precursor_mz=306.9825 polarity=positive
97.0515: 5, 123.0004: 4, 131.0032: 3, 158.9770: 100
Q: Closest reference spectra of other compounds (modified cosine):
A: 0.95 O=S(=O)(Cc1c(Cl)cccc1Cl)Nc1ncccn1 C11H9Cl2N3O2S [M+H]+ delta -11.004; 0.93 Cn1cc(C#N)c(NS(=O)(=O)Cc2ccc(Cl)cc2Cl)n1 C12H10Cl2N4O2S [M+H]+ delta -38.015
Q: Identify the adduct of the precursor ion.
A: [M+H]+
Q: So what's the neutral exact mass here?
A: 305.9745
Q: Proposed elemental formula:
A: C9H8Cl2N4O2S
Q: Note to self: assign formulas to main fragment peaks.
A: 158.9770 C7H5Cl2+
Q: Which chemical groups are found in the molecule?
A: sulfonamide; benzene ring; aryl chloride
Q: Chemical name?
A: 1-(2,4-dichlorophenyl)-N-(4H-1,2,4-triazol-3-yl)methanesulfonamide
Q: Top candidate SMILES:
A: O=S(=O)(Cc1ccc(Cl)cc1Cl)Nc1nnc[nH]1
Q: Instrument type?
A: Bruker timsTOF Pro 2
Q: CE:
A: 40 eV
Q: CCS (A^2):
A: 159.6
